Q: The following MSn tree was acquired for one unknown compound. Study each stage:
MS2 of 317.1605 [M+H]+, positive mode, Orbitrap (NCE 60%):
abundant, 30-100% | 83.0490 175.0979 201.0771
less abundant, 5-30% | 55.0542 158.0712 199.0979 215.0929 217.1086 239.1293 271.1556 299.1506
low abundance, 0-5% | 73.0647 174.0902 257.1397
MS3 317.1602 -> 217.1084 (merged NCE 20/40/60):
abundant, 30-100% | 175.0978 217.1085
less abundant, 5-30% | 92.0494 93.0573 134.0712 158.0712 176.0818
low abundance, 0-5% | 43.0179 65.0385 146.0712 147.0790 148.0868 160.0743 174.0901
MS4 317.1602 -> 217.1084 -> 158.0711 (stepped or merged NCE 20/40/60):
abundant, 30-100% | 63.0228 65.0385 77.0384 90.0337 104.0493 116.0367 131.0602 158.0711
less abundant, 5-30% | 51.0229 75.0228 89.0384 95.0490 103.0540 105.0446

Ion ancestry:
C16H21N4O3+ -(C5H8O2)-> C11H13N4O+ -(C2H5NO)-> C9H8N3+
What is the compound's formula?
C16H20N4O3
Compound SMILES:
c1cc(NC(=O)CC(C)(C)CC(=O)O)cc(-c2nncn2C)c1
